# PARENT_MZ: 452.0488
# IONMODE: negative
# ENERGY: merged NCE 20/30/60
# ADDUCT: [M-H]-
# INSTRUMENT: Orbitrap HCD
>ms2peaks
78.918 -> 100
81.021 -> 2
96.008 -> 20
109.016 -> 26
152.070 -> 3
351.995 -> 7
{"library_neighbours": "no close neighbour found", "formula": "C23H20BrNO4", "smiles": "CC(C)C(C(=O)O)N1C(=O)C2C3c4ccccc4C(Br)(c4ccccc43)C2C1=O"}
